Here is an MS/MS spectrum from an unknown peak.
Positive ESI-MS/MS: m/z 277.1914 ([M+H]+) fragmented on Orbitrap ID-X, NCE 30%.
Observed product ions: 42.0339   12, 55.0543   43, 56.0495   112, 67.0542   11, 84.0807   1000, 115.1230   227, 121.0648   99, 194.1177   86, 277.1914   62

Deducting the [M+H]+ adduct from the precursor gives 277.1914 - 1.0073 = 276.1841 Da.
5 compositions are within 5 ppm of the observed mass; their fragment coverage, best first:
C16H24N2O2 +1.3 ppm, 100%
C9H24N8S -1.2 ppm, 88%
C13H25FN2O3 -2.9 ppm, 88%
C11H25ClN6 +4.3 ppm, 88%
Evidence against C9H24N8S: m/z 121.0648 is matched only by C8H9O+ from C16H24N2O2.
Best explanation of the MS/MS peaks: C16H24N2O2 (+1.3 ppm, RDBE 6).
Reading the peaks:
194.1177 C11H16NO2+, loss of C5H9N
121.0648 C8H9O+, loss of C8H16N2O; methoxybenzyl
115.1230 C6H15N2+, loss of C10H10O2
84.0807 C5H10N+, loss of C11H15NO2; tetrahydropyridinium (piperidine type)
56.0495 C3H6N+, loss of C13H19NO2
55.0543 C4H7+, loss of C12H18N2O2
The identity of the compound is N(C)(C(=O)CCc1ccc(OC)cc1)C1CCNCC1, formula C16H24N2O2.
